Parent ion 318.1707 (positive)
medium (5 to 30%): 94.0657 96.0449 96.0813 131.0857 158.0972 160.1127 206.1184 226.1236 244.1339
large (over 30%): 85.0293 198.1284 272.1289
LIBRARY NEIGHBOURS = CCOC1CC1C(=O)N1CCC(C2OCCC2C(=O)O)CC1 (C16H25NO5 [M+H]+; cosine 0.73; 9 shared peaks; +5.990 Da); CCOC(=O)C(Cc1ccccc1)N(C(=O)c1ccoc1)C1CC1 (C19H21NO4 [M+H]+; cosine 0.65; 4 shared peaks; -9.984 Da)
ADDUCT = [M+H]+
FORMULA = C18H23NO4
PRECURSOR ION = C18H24NO4+
SMILES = CCOC1CC1C(=O)N1CCC(C(=O)O)(c2ccccc2)CC1
INSTRUMENT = Bruker timsTOF Pro 2
COLLISION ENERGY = 40 eV
CCS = 177.3
